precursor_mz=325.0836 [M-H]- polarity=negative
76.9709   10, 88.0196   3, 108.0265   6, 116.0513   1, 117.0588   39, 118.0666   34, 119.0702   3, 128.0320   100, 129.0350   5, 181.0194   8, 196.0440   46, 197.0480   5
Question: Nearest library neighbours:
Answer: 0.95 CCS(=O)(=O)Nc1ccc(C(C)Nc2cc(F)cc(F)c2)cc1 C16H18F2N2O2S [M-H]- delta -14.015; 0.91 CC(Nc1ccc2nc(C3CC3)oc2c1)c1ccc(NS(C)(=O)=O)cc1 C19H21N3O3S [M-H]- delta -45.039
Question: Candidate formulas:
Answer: C10H19F5N2S2 (-0.3 ppm), C15H16F2N2O2S (+2.5 ppm), C14H18ClF3O3 (+3.7 ppm), C9H18N4O7S (+3.9 ppm); 78 CHNOPSFCl formulas within 10 ppm
Question: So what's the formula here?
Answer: C15H16F2N2O2S
Question: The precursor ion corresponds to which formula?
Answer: C15H15F2N2O2S-
Question: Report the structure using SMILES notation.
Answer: c1c(NC(C)c2ccc(NS(C)(=O)=O)cc2)ccc(F)c1F
Question: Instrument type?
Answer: Bruker timsTOF Pro 2
Question: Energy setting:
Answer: 40 eV
Question: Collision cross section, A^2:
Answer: 181.6
